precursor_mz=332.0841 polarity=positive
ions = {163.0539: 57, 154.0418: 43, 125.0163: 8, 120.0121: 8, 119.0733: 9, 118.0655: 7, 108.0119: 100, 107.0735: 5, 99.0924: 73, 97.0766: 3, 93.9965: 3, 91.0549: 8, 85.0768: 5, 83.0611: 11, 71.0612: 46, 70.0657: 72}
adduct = [M+H]+
formula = C13H18ClN3O3S
fragments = 163.0539 C5H11N2O2S+; 154.0418 C8H9ClN+; 119.0733 C8H9N+; 108.0119 C2H6NO2S+; 99.0924 C5H11N2+; 83.0611 C4H7N2+; 71.0612 C3H7N2+; 70.0657 C4H8N+
name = N-(3-chloro-4-methylphenyl)-2-(6-methyl-1,1-dioxo-1lambda6,2,6-thiadiazinan-2-yl)acetamide
smiles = Cc1ccc(NC(=O)CN2CCCN(C)S2(=O)=O)cc1Cl
instrument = Bruker timsTOF Pro 2
collision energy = 60 eV
ccs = 175.9
